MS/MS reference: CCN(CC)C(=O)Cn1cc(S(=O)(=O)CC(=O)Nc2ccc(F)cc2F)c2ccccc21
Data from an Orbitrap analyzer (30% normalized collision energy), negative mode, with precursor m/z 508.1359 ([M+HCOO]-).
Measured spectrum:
| mass/charge | INTENSITY [%] |
| :-: | :-: |
| 78.985 | 32 |
| 142.065 | 14 |
| 307.111 | 100 |
